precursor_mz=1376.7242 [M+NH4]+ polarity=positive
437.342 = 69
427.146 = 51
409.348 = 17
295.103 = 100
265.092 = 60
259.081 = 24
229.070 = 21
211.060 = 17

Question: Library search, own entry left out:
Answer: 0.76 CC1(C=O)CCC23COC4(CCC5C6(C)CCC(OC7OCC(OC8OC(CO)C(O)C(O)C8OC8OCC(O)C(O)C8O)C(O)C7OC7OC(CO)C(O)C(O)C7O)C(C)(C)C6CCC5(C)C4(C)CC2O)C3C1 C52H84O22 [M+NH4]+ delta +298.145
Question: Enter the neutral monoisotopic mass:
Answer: 1358.6871
Question: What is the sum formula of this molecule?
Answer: C67H106O28
Question: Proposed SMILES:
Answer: C=CC(C)(O)CCC=C(C)C(=O)OC1CC2(C(=O)O)CCC3(C)C(=CCC4C5(C)CCC(OC6OC(COC7OCC(O)C(O)C7O)C(O)C(OC7OCC(O)C(O)C7O)C6OC6OC(CO)C(O)C(O)C6OC6OCC(O)C(O)C6O)C(C)(C)C5CCC43C)C2CC1(C)C
Question: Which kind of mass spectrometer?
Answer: Orbitrap ID-X
Question: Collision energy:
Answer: 15% (normalized)
